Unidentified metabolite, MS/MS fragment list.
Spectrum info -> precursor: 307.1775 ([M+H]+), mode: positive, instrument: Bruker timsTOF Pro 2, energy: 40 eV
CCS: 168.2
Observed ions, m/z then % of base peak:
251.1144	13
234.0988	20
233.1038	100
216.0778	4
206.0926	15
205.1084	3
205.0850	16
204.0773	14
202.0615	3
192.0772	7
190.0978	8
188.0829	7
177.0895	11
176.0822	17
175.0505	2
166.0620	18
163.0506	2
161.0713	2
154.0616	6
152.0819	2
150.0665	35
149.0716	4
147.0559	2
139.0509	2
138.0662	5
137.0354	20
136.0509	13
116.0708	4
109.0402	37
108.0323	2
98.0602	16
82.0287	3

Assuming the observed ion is [M+H]+, M is 307.1775 - 1.0073 = 306.1702 Da.
Got 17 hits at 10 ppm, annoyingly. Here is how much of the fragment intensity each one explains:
C15H22N4O3 +3.4 ppm, 82%
C10H23ClN8O +6.2 ppm, 51%
C9H23N8O2P +6.7 ppm, 53%
Highest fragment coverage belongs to C15H22N4O3, which deviates by +3.4 ppm and has RDBE 7.
Reading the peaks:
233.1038 C11H13N4O2+, loss of C4H10O
176.0822 C9H10N3O+, loss of C6H13NO2
166.0620 C7H8N3O2+, loss of C8H15NO
150.0665 C7H8N3O+, loss of C8H15NO2
137.0354 C6H5N2O2+, loss of C9H18N2O
109.0402 C5H5N2O+, loss of C10H18N2O2
98.0602 C5H8NO+, loss of C10H15N3O2
Portions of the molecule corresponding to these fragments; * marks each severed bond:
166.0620 *CNC(=O)c1cc(OC)ncn1
137.0354 *C(=O)c1cc(OC)ncn1
109.0402 *c1cc(OC)ncn1
Solution: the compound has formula C15H22N4O3 and SMILES CC(C)(C)N1CC(CNC(=O)c2cc(OC)ncn2)CC1=O.
Why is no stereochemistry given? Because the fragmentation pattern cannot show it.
